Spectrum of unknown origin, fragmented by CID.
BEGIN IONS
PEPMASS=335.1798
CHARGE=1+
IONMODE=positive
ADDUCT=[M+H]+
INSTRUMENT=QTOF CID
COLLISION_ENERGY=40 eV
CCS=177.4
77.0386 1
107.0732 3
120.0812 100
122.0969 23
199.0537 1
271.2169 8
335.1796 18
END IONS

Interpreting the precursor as [M+H]+ gives M = 335.1798 - 1.0073, i.e. 334.1725 Da.
Exam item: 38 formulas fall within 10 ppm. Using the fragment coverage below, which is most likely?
C15H27FN2O3S -0.4 ppm, 100%
C11H26N8S2 +1.0 ppm, 94%
C16H20F2N6 +2.3 ppm, 94%
C18H26N2O2S +3.1 ppm, 100%
C10H22N8O5 +3.6 ppm, 94%
Coverage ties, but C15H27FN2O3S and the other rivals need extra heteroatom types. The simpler C18H26N2O2S is right (+3.1 ppm; RDBE 7).
Annotated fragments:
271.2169 C18H27N2+, loss of sulfur dioxide (O2S)
122.0969 C8H12N+, loss of C10H15NO2S
120.0812 C8H10N+, loss of C10H17NO2S
107.0732 C7H9N+, loss of C11H18NO2S
Fragmentation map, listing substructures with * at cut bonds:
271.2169 *CC12CCC(CC1N(*)Cc1ccc(C)nc1C)C2(C)C
122.0969 *Cc1ccc(C)nc1C
120.0812 *Cc1ccc(C)nc1C
107.0732 *c1ccc(C)nc1C
Record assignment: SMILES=Cc1ccc(CN2C3CC4CCC3(CS2(=O)=O)C4(C)C)c(C)n1; formula=C18H26N2O2S
